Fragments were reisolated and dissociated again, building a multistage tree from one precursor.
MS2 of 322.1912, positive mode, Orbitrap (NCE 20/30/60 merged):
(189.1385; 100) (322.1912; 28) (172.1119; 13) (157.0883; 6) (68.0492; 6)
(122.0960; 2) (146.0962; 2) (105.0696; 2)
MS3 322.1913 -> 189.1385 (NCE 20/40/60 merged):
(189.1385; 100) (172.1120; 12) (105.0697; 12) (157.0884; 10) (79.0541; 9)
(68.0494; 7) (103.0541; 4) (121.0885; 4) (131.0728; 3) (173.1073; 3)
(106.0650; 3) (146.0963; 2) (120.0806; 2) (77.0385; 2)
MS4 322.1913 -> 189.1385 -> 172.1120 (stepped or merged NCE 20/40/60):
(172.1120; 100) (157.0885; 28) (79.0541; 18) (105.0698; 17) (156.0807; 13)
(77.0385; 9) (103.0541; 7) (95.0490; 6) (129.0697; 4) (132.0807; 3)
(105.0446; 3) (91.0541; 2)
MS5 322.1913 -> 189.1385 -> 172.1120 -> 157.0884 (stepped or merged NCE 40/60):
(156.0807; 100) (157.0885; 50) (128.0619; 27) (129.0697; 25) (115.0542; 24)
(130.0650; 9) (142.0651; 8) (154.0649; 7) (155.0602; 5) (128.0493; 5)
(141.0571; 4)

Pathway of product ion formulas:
C20H24N3O+ -(C8H7NO)-> C12H17N2+ -(H3N)-> C12H14N+ -(CH3)-> C11H11N+
adduct: [M+H]+
formula: C20H23N3O
smiles: Cc1ccc(N(C(=O)Nc2ccccc2C)C2=NCCC2)cc1C
